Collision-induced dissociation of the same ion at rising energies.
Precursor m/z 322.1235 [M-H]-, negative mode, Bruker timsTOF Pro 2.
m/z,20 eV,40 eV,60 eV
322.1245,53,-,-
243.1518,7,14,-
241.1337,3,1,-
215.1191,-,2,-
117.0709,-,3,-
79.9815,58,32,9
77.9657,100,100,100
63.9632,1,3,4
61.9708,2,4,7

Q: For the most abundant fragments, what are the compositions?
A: 243.1518 C15H19N2O-; 79.9815 H2NO2S-; 77.9657 NO2S-
Q: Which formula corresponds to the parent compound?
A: C15H21N3O3S
Q: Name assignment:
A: N-[(1-phenylcyclopropyl)methyl]-1-sulfamoylpyrrolidine-2-carboxamide
Q: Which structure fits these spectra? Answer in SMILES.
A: NS(=O)(=O)N1CCCC1C(=O)NCC1(c2ccccc2)CC1
